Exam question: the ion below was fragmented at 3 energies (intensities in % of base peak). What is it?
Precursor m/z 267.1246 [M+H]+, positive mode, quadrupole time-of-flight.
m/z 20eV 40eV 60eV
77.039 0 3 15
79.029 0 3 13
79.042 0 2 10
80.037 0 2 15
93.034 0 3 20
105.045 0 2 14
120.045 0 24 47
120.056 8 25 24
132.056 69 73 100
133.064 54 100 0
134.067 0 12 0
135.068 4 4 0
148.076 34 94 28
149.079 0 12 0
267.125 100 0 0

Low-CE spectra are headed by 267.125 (C15H15N4O+); high-CE spectra are headed by 132.056 (C7H6N3+).
What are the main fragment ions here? 148.076 C9H10NO+, 133.064 C9H9O+, 132.056 C7H6N3+, 120.056 C6H6N3+, 120.045 C7H6NO+, 93.034 C6H5O+, 79.042 C5H5N+, 77.039 C6H5+. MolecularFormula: C15H14N4O. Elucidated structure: c1ccc2c(c1)OCCN2Cc1cnc2cnccn12. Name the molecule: 4-({imidazo[1,2-a]pyrazin-3-yl}methyl)-3,4-dihydro-2H-1,4-benzoxazine.
